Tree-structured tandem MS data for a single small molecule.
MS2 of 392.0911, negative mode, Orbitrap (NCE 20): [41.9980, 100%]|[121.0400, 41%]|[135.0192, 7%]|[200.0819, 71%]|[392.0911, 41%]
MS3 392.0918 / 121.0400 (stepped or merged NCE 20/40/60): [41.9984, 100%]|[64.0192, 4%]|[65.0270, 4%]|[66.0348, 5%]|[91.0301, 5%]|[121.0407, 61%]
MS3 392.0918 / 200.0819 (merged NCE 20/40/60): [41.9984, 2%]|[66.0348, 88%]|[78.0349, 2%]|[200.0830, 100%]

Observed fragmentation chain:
C20H15ClN5O2-, minus C14H10ClN3O gives C6H5N2O-
C20H15ClN5O2-, minus C9H5ClN2O gives C11H10N3O-
ADDUCT	[M-H]-
FORMULA	C20H16ClN5O2
SMILES	c1ncccc1CNC(=O)c1cccn1Cc1noc(-c2ccc(Cl)cc2)n1
NAME	1-{[5-(4-CHLOROPHENYL)-1,2,4-OXADIAZOL-3-YL]METHYL}-N-[(PYRIDIN-3-YL)METHYL]-1H-PYRROLE-2-CARBOXAMIDE
